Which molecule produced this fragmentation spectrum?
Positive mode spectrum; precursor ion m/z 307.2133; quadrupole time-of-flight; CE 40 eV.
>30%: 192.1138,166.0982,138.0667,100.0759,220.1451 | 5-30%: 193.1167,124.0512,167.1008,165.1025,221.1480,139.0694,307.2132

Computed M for [M+H]+: 307.2133 - 1.0073 = 306.2060
Candidate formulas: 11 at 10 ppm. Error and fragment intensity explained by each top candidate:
C9H26N10S -0.8 ppm, 74%
C16H26N4O2 +1.5 ppm, 91%
C14H31N2O3P -3.9 ppm, 88%
C11H27ClN8 +4.3 ppm, 79%
C15H31ClN2O2 -4.5 ppm, 88%
Coverage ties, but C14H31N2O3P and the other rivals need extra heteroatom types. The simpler C16H26N4O2 is right (+1.5 ppm; RDBE 6).
So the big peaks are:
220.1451 C12H18N3O+, loss of morpholine (C4H9NO)
192.1138 C10H14N3O+, loss of C6H13NO
166.0982 C8H12N3O+, loss of C8H15NO
138.0667 C6H8N3O+, loss of C10H19NO
100.0759 C5H10NO+, loss of C11H17N3O; methylene-morpholinium
Structural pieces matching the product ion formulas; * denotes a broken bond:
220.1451 *CC1CCCN(c2cc(OCC)ncn2)C1
138.0667 *N(*)c1cc(OCC)ncn1
100.0759 *CN1CCOCC1
We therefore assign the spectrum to CCOc1cc(N2CCCC(CN3CCOCC3)C2)ncn1, a compound of formula C16H26N4O2.
Because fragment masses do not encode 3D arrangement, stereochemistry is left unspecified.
